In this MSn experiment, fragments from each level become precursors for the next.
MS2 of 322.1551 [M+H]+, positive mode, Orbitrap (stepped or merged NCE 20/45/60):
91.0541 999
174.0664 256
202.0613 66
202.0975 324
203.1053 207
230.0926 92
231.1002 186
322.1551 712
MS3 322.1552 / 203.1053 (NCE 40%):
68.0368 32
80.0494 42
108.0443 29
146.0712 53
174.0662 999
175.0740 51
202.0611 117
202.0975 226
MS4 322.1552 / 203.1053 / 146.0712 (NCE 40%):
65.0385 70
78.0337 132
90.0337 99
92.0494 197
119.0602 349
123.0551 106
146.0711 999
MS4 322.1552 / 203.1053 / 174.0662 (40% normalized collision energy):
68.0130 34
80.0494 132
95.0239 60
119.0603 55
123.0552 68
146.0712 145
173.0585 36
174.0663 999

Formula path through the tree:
C19H20N3O2+, minus C8H7O gives C11H13N3O+, minus C2H5 gives C9H8N3O+
1. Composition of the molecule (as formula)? C19H19N3O2
2. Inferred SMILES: CCn1ccnc(Nc2ccc(OCc3ccccc3)cc2)c1=O
